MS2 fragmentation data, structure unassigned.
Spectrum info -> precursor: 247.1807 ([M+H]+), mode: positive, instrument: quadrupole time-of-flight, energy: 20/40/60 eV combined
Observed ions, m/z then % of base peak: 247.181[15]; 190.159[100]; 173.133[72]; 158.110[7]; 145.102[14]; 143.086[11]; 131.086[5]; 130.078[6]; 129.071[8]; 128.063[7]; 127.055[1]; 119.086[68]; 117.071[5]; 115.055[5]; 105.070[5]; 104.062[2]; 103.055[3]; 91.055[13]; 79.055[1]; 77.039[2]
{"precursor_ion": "C15H23N2O+", "fragments": "190.159 C13H20N+, 173.133 C13H17+, 119.086 C9H11+", "diagnostic_ions": "91.055 = benzyl/tropylium", "formula": "C15H22N2O", "rdbe": "6", "smiles": "Cc1cccc(C2CCCCN2C(=O)CN)c1C"}
